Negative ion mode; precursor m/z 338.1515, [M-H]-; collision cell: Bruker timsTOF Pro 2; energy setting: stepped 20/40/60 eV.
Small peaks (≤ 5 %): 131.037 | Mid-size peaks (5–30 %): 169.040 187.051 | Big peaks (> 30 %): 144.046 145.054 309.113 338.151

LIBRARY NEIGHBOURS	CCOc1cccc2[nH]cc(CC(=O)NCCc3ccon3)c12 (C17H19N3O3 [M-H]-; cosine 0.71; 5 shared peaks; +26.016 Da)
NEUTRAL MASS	339.1583
CANDIDATE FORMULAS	C19H21N3O3 (+1.4 ppm), C11H22F5N3O3 (+1.9 ppm), C13H26ClN3O5 (+7.9 ppm), C12H26N3O6P (+8.4 ppm); 46 CHNOPSFCl formulas within 10 ppm
FORMULA	C19H21N3O3
SMILES	CCOc1cccc2[nH]cc(CC(=O)NCc3ccncc3OC)c12
